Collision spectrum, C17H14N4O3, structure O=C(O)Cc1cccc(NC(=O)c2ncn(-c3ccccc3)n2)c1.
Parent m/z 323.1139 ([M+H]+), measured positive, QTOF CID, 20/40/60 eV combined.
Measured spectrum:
strong (>30%): 277.1091 [C16H13N4O+] 172.0512 [C9H6N3O+]
medium (5-30%): 117.0451 77.0393 [C6H5+] 323.1143 [C17H15N4O3+] 190.0615 305.1045 [C17H13N4O2+] 119.0612
CCS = 181.9
